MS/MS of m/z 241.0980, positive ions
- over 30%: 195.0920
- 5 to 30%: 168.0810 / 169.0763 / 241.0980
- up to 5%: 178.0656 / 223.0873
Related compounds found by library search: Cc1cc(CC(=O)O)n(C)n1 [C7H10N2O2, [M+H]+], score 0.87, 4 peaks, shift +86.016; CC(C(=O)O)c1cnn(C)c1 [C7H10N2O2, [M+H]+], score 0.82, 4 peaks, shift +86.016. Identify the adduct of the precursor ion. [M+H]+. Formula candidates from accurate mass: C8H18Cl2N4 (-0.5 ppm), C7H12N8S (+0.7 ppm), C11H13FN2O3 (-1.2 ppm), C14H12N2O2 (+3.5 ppm), C13H17ClO2 (-4.1 ppm); 8 CHNOPSFCl formulas within 5 ppm. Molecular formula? C14H12N2O2. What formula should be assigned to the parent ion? C14H13N2O2+. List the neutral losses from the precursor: H2O (water) to 223.0873, CH2O2 (formic acid (or H2O + CO)) to 195.0920. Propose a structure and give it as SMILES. Nc1ccc(C=Cc2cccc(C(=O)O)n2)cc1. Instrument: Orbitrap ID-X. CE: NCE 30.
